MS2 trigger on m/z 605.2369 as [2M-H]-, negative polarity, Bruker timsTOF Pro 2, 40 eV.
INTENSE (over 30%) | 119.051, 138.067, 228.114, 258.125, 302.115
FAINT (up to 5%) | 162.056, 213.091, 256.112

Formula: C15H17N3O4
Fragments: 302.115 C15H16N3O4-, 258.125 C14H16N3O2-, 228.114 C13H14N3O-, 138.067 C6H8N3O-, 119.051 C8H7O-
Smiles: COc1ccc(CNC(=O)c2cc(C)nn2C)cc1C(=O)O
